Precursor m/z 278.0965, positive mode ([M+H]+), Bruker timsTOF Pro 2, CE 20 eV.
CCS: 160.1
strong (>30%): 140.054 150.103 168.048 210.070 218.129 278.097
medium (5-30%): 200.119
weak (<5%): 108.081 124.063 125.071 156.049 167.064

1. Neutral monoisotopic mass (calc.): 277.0885
2. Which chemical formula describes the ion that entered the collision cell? C13H16N3O2S+
3. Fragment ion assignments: 210.070 C9H12N3OS+; 168.048 C8H10NOS+; 156.049 C7H10NOS+; 140.054 C7H10NS+
4. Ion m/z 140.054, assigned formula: C7H10NS+
5. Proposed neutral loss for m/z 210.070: C4H4O
6. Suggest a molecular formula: C13H15N3O2S
7. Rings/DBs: 8
8. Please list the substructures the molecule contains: thiazole
9. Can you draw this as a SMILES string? O=c1sc2c(n1Cc1noc(C3CC3)n1)CCCC2
10. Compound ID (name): 3-[(5-cyclopropyl-1,2,4-oxadiazol-3-yl)methyl]-2,3,4,5,6,7-hexahydro-1,3-benzothiazol-2-one
